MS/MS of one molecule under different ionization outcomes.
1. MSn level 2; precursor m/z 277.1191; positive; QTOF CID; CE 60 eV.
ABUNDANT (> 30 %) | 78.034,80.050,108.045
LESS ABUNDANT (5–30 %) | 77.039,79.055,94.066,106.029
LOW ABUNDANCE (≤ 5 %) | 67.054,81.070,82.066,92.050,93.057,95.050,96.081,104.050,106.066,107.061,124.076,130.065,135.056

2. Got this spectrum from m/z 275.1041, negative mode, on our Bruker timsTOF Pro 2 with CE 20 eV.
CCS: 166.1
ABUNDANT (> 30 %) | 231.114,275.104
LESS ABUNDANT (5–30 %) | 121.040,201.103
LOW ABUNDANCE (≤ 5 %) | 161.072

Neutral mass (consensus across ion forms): 276.1118 from 277.1191 as [M+H]+, 276.1114 from 275.1041 as [M-H]-
Which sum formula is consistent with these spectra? C14H16N2O4
Formula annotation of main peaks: from the [M-H]- precursor, 231.114 C13H15N2O2-; 201.103 C12H13N2O-; 121.040 C6H5N2O-
What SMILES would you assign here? O=C(c1cccnc1)N1CC2COCCC2(C(=O)O)C1
